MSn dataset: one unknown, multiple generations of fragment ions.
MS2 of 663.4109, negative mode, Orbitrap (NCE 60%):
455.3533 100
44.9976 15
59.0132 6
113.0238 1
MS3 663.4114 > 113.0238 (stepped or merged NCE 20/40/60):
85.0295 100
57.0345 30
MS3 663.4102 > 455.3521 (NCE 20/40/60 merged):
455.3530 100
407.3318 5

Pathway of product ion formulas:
C37H59O10- -(C32H54O7)-> C5H5O3-
C37H59O10- -(C7H12O7)-> C30H47O3-
{"adduct": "[M+HCOO]-", "formula": "C36H58O8", "class": "Lipids and lipid-like molecules > Prenol lipids", "np_class": "Terpenoids; Triterpenoids", "smiles": "OC1C(OC(=O)C23CCC(C)(C)CC2C2=CCC4C5(C)CCC(O)C(C)(C)C5CCC4(C)C2(C)CC3)OC(CO)C(O)C1O", "reported_from": "Panax japonicus, Hemsleya macrosperma, Hemsleya graciliflora, Hemsleya chinensis and others"}
